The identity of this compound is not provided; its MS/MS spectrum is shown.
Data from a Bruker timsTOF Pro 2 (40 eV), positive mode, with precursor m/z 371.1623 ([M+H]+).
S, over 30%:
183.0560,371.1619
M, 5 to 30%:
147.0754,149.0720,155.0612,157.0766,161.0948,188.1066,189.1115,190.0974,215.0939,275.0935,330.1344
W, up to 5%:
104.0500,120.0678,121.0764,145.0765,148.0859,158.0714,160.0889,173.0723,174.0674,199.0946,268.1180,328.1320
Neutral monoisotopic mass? 370.1542. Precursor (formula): C21H19N6O+. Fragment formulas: 215.0939 C11H11N4O+, 183.0560 C11H7N2O+, 157.0766 C10H9N2+. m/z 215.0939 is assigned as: C11H11N4O+. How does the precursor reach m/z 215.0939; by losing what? C10H8N2. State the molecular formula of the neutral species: C21H18N6O. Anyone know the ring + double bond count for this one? 16. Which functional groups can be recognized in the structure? amide; benzene ring; pyridine; pyrazole; pyrimidine. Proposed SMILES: Cc1cc(C)n(-c2ccc(NC(=O)c3cnc(-c4ccccc4)nc3)cn2)n1. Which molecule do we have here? N-[6-(3,5-dimethyl-1H-pyrazol-1-yl)pyridin-3-yl]-2-phenylpyrimidine-5-carboxamide.
